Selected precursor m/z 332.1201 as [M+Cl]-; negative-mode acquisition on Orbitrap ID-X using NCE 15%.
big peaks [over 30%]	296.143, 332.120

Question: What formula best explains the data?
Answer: C14H23N3O2S
Question: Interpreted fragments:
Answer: 296.143 C14H22N3O2S-
Question: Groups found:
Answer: alcohol; urea; thiazole
Question: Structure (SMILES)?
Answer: c1(C(C)(C)C)cnc(NC(=O)NC2CC(O)C2(C)C)s1
